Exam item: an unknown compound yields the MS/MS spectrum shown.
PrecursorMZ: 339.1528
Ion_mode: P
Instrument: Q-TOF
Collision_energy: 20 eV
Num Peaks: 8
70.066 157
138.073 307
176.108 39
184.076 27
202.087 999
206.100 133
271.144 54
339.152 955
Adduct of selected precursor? [M+H]+. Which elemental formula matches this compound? C17H20F2N2O3. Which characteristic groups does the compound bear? amide; lactam; benzene ring; pyrrolidine. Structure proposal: O=C1Cc2cc(CCCC(=O)N3CCC(OC(F)F)C3)ccc2N1.
